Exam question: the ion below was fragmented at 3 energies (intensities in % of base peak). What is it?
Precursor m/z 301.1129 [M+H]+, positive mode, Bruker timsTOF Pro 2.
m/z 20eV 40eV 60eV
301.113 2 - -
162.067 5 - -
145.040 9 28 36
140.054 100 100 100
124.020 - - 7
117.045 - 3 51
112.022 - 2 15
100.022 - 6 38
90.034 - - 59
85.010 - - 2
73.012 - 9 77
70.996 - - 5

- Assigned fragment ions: 145.040 C8H5N2O+, 140.054 C7H10NS+, 117.045 C7H5N2+, 100.022 C4H6NS+
- Which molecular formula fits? C15H16N4OS
- Suggested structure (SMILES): Cc1cnc(C(C)(C)NC(=O)c2cccc3cn[nH]c23)s1
